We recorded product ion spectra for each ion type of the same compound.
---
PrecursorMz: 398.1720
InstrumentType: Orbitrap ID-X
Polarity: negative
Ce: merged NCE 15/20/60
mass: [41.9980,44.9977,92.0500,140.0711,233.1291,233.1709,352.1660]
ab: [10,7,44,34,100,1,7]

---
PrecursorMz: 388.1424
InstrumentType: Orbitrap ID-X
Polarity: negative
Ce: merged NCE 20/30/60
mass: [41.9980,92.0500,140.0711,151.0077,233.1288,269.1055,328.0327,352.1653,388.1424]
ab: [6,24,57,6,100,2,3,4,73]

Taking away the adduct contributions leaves 353.1738 from 398.1720 as [M+HCOO]-; 353.1730 from 388.1424 as [M+Cl]-.
formula	C20H23N3O3
fragments	from the [M+Cl]- precursor, 352.1653 C20H22N3O3-, 233.1288 C13H17N2O2-, 140.0711 C7H10NO2-, 92.0500 C6H6N-, 41.9980 CNO-
smiles	N(C(=O)NC1CCCC(OC(=O)Nc2ccccc2)C1)c1ccccc1
